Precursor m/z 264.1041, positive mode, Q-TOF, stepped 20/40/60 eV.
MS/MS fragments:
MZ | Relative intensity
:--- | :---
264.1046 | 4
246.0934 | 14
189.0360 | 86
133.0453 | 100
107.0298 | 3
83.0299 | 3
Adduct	[M+H]+
Neutral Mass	263.0958
Precursor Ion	C14H15FNO3+
Fragments	246.0934 C14H13FNO2+; 189.0360 C11H6FO2+; 133.0453 C9H6F+
Neutral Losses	H2O (water) to 246.0934
Formula	C14H14FNO3
Rdbe	8
Groups	amide; alcohol; benzene ring; furan; aryl fluoride
Smiles	CC(O)CNC(=O)c1ccc(-c2ccccc2F)o1
